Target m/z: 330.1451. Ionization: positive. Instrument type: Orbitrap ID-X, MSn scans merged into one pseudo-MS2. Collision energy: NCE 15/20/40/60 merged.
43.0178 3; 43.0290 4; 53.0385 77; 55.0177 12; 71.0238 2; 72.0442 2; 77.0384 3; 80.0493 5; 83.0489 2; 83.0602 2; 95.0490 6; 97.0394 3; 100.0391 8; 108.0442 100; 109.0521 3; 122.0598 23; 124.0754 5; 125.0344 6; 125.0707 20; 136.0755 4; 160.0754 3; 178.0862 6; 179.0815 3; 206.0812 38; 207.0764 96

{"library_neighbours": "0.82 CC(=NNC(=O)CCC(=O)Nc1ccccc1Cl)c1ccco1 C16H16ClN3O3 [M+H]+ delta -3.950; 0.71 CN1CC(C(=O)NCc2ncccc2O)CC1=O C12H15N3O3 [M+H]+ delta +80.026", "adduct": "[M+H]+", "formula": "C17H19N3O4", "fragments": "207.0764 C10H11N2O3+, 206.0812 C11H12NO3+, 125.0707 C6H9N2O+, 122.0598 C7H8NO+, 108.0442 C6H6NO+, 100.0391 C4H6NO2+, 55.0177 C3H3O+, 53.0385 C4H5+", "groups": "amide, methoxy, benzene ring, furan", "smiles": "COc1ccc(NC(=O)CCC(=O)NN=Cc2ccc(C)o2)cc1"}
